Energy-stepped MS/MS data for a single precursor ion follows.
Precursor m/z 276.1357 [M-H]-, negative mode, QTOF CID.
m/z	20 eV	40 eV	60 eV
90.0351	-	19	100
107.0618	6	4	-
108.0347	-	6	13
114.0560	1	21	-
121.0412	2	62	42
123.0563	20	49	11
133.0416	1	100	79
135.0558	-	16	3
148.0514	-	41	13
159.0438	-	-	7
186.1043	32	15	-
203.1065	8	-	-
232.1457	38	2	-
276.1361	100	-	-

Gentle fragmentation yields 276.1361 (C14H18N3O3-) as the main ion, while stronger fragmentation makes 90.0351 (C6H4N-) the main ion.
Write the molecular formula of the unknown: C14H19N3O3. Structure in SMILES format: O(CC)c1ncnc2c1CN(C(C(=O)O)C1CC1)CC2. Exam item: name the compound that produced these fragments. 2-cyclopropyl-2-{4-ethoxy-5H,6H,7H,8H-pyrido[4,3-d]pyrimidin-6-yl}acetic acid.
